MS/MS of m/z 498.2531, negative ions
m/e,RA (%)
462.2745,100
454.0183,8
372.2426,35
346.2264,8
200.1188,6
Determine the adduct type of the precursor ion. [M+Cl]-. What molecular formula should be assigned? C28H37N3O3. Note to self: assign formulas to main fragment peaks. 462.2745 C28H36N3O3-, 200.1188 C12H14N3-. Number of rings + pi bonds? 12. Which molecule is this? Bilastine. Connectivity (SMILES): CCOCCn1c(C2CCN(CCc3ccc(C(C)(C)C(=O)O)cc3)CC2)nc2ccccc21. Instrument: Orbitrap ID-X. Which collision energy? merged NCE 15/20/60.
